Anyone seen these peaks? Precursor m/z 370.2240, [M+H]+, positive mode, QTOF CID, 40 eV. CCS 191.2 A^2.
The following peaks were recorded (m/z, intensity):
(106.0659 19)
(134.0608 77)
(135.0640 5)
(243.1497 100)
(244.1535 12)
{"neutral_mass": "369.2165", "precursor_ion": "C20H28N5O2+", "fragments": "243.1497 C15H19N2O+; 134.0608 C8H8NO+; 106.0659 C7H8N+", "formula": "C20H27N5O2", "rdbe": "10", "groups": "amide, tertiary amine, benzene ring, pyrrolidine", "name": "4-({3-cyclopropyl-2-[5-oxo-4-(propan-2-yl)-4,5-dihydro-1H-1,2,4-triazol-3-yl]pyrrolidin-1-yl}methyl)benzamide", "smiles": "CC(C)n1c(C2C(C3CC3)CCN2Cc2ccc(C(N)=O)cc2)n[nH]c1=O"}
